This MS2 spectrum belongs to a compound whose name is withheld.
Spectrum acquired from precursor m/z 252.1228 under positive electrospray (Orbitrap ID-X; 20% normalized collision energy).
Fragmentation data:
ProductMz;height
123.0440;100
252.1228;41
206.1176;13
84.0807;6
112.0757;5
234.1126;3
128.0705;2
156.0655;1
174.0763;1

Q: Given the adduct [M+H]+, what is the neutral mass? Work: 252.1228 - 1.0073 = 251.1155 Da.
Entry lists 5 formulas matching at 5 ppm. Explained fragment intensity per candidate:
C11H19F2NOS -0.1 ppm, 12%
C13H17NO4 -0.9 ppm, 100%
C8H18ClN5O2 +2.5 ppm, 10%
C7H18N5O3P +3.2 ppm, 11%
Alternative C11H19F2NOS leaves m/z 123.0440 unexplained; C13H17NO4 annotates it as C7H7O2+.
Record: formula C13H17NO4; mass accuracy -0.9 ppm; RDBE 6; chosen by fragment support.
Interpreting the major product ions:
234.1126 C13H16NO3+, loss of water (H2O)
206.1176 C12H16NO2+, loss of formic acid (or H2O + CO) (CH2O2)
123.0440 C7H7O2+, loss of C6H11NO2
112.0757 C6H10NO+, loss of C7H8O3
84.0807 C5H10N+, loss of C8H8O4
Observed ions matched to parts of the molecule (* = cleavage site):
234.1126 *C(=O)C1(C)CCN(C(=O)c2oc(C)cc2C)C1
206.1176 *C1(C)CCN(C(=O)c2oc(C)cc2C)C1
123.0440 *C(=O)c1oc(C)cc1C
84.0807 *N1CCC(*)(C)C1
Our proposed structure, Cc1cc(C)c(C(=O)N2CCC(C)(C(=O)O)C2)o1, matches the formula C13H17NO4.
